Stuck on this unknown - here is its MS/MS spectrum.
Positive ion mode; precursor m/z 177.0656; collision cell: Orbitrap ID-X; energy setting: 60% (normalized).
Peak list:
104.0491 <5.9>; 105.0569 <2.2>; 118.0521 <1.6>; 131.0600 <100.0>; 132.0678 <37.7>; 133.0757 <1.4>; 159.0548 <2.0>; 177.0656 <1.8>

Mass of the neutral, [M+H]+ basis: 177.0656 - 1.0073 = 176.0583 Da
Formula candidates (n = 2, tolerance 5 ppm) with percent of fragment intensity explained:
C9H8N2O2 -1.4 ppm, 100%
C4H9ClN6 +3.4 ppm, 0%
The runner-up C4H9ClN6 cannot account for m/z 131.0600, which C9H8N2O2 explains as C8H7N2+.
C9H8N2O2 was retained as the molecular formula: -1.4 ppm, RDBE 7, best fragment agreement.
Here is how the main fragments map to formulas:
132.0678 C8H8N2+, loss of CHO2
131.0600 C8H7N2+, loss of formic acid (or H2O + CO) (CH2O2)
Fragments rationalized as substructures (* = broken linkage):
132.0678 *Cc1c[nH]c2cnccc12
131.0600 *Cc1c[nH]c2cnccc12
The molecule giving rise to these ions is c12cnccc1c(CC(=O)O)c[nH]2 (C9H8N2O2).
